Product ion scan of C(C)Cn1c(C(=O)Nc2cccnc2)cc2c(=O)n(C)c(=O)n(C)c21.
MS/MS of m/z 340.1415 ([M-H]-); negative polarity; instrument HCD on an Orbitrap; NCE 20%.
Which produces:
strong (>30%): 340.141 [C17H18N5O3-]
medium (5-30%): 298.094 [C14H12N5O3-] 178.061 [C8H8N3O2-]
